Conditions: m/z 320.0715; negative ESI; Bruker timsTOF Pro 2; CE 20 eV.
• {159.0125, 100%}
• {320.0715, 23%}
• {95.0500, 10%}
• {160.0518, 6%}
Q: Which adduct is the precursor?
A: [M-H]-
Q: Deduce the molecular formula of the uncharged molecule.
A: C14H15N3O4S
Q: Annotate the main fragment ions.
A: 160.0518 C8H6N3O-, 159.0125 C6H7O3S-, 95.0500 C6H7O-
Q: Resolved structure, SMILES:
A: Cc1cc(S(=O)(=O)N2CCC(=O)Nc3cccnc32)c(C)o1
Q: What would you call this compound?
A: 5-[(2,5-dimethylfuran-3-yl)sulfonyl]-1H,2H,3H,4H,5H-pyrido[2,3-b][1,4]diazepin-2-one
